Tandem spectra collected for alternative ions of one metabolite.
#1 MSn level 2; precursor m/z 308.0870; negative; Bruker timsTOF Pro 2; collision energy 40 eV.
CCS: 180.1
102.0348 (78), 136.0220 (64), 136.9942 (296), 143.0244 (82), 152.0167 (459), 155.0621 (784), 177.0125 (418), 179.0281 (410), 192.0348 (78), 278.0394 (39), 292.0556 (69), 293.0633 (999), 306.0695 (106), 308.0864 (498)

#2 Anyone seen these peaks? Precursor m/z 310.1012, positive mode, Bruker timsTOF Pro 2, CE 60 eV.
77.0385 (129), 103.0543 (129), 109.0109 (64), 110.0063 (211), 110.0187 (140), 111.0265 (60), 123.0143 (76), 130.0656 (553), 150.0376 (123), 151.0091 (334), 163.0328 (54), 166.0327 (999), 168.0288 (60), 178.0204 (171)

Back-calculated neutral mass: 309.0943 from 308.0870 as [M-H]-; 309.0939 from 310.1012 as [M+H]+.
formula	C17H15N3OS
fragments	from the [M-H]- precursor, 293.0633 C16H11N3OS-; 292.0556 C16H10N3OS-; 192.0348 C9H8N2OS-; 179.0281 C8H7N2OS-; 177.0125 C8H5N2OS-
smiles	CCc1cc2c(=O)[nH]c(Cc3c[nH]c4ccccc34)nc2s1
